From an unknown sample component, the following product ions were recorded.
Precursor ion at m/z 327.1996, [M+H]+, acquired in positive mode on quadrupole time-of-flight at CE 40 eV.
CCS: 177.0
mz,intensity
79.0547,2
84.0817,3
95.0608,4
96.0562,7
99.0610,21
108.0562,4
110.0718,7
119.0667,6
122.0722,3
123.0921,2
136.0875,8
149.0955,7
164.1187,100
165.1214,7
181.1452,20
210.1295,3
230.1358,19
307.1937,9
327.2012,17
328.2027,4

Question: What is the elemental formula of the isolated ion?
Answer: C16H25F2N4O+
Question: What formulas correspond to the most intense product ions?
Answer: 307.1937 C16H24FN4O+, 230.1358 C12H18F2NO+, 181.1452 C9H17N4+, 164.1187 C9H14N3+, 136.0875 C7H10N3+, 110.0718 C5H8N3+, 99.0610 C6H8F+, 96.0562 C4H6N3+
Question: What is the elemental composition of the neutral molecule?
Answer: C16H24F2N4O
Question: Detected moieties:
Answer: amide, aniline nitrogen, piperidine, pyrazole
Question: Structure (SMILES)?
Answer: Cn1nccc1N1CCCC(NC(=O)C2CCCC(F)(F)C2)C1
